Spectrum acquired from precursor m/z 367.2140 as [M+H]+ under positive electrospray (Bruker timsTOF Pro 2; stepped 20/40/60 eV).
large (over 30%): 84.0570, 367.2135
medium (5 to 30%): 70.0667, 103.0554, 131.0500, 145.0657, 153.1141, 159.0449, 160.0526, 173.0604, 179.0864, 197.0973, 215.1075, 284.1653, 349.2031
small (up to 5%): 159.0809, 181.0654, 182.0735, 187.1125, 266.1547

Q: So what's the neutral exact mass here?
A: 366.2056
Q: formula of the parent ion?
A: C21H27N4O2+
Q: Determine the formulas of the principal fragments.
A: 215.1075 C14H15O2+, 179.0864 C14H11+, 153.1141 C7H13N4+, 131.0500 C9H7O+, 84.0570 C3H6N3+
Q: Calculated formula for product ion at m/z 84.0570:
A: C3H6N3+
Q: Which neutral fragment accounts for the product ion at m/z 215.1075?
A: C7H12N4
Q: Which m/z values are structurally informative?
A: 70.0667 = pyrrolinium (proline/pyrrolidine immonium)
Q: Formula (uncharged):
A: C21H26N4O2
Q: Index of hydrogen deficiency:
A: 11
Q: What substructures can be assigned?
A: amide, benzene ring, pyrrolidine
Q: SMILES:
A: Cn1cnnc1C1CCCN1C(=O)C1CC12CC(C)(C)Oc1ccccc12
